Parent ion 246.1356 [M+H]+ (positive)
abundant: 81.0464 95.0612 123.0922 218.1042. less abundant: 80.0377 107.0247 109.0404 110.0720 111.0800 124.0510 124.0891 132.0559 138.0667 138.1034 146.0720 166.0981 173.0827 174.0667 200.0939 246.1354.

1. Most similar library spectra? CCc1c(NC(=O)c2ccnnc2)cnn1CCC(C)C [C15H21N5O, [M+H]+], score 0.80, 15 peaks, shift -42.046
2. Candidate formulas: C9H16FN5O2 (-2.0 ppm), C12H15N5O (+2.7 ppm), C11H20ClN3O (-4.8 ppm), C6H17F2N5O3 (-6.6 ppm), C7H15F4N5 (+8.0 ppm); 8 CHNOPSFCl formulas within 10 ppm
3. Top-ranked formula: C12H15N5O
4. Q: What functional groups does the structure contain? amide; pyrazole
5. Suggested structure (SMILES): CCn1nc(C)c(NC(=O)c2ccnnc2)c1C
6. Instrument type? Bruker timsTOF Pro 2
7. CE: 40 eV
8. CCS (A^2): 163.8
